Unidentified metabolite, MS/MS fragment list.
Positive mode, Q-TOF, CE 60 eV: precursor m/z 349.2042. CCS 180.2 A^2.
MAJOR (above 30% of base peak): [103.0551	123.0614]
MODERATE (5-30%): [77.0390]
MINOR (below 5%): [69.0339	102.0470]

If [M+H]+ is correct, the neutral compound is 349.2042 - 1.0073 = 348.1969 Da.
Mass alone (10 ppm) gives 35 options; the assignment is C18H25FN4O2, error +2.2 ppm, RDBE 8.
Key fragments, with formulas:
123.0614 C8H8F+, loss of C10H18N4O2
77.0390 C6H5+, loss of C12H21FN4O2; phenyl
69.0339 C4H5O+, loss of C14H21FN4O
Observed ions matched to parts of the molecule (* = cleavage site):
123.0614 *C(C)c1ccccc1F
77.0390 *c1ccccc1*
The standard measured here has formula C18H25FN4O2 and structure CC(C)c1noc(CCCNC(=O)N(C)C(C)c2ccccc2F)n1.
FYI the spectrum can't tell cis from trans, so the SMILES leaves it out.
